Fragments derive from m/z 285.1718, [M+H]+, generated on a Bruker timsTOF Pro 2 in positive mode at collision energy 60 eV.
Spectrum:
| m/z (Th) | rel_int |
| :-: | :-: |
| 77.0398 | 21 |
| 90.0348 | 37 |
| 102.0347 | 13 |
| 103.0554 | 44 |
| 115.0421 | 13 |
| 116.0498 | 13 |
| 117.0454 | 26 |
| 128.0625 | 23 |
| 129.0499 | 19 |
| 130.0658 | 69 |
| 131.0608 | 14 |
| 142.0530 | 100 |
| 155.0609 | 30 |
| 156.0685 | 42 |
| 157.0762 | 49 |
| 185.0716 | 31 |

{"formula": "C16H20N4O", "smiles": "Cc1cnn(-c2ccc(C(=O)N3CCCC(N)C3)cc2)c1", "name": "1-[4-(4-methyl-1H-pyrazol-1-yl)benzoyl]piperidin-3-amine"}
